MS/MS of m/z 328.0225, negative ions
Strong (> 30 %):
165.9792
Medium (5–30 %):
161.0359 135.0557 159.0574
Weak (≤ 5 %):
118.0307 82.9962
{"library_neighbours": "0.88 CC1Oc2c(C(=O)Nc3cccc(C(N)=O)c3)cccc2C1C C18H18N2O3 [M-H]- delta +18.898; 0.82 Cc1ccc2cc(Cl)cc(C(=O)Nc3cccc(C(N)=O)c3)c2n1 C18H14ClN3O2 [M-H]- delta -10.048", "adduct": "[M-H]-", "candidate_formulas": "C17H6F3NO3 (-0.6 ppm), C7H13ClFN7OS2 (+0.7 ppm), C15H11N3O2S2 (+1.5 ppm); 94 CHNOPSFCl formulas within 10 ppm", "formula": "C15H11N3O2S2", "fragments": "165.9792 C7H4NS2-, 161.0359 C8H5N2O2-, 135.0557 C7H7N2O-, 118.0307 C7H4NO-", "smiles": "N(C(=O)c1csc(-c2cccs2)n1)c1cccc(C(N)=O)c1", "name": "N-(3-carbamoylphenyl)-2-(thiophen-2-yl)-1,3-thiazole-4-carboxamide", "instrument": "Bruker timsTOF Pro 2", "collision_energy": "40 eV", "ccs": "181.5"}
